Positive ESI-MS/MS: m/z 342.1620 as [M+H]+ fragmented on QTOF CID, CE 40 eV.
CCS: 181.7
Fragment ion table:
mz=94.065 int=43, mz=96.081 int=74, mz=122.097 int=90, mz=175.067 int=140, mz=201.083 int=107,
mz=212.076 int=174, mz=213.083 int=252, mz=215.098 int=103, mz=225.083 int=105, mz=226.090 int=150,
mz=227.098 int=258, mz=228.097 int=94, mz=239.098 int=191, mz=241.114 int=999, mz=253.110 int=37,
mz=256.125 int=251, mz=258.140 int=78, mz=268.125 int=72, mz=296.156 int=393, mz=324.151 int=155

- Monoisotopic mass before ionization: 341.1540
- Precursor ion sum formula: C19H21FN3O2+
- Assigned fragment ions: 296.156 C18H19FN3+, 256.125 C15H15FN3+, 241.114 C15H14FN2+, 227.098 C14H12FN2+, 213.083 C13H10FN2+
- Which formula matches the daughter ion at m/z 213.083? C13H10FN2+
- Anyone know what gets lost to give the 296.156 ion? CH2O2
- Predicted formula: C19H20FN3O2
- In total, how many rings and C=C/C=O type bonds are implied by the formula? 11
- Predicted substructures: amide, alcohol, benzene ring, piperidine, pyrimidine, aryl fluoride
- Molecular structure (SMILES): c1cnc(C2CCN(C(=O)C(O)C=C)CC2)nc1-c1ccc(F)cc1
- Known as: 1-{4-[4-(4-fluorophenyl)pyrimidin-2-yl]piperidin-1-yl}-2-hydroxybut-3-en-1-one
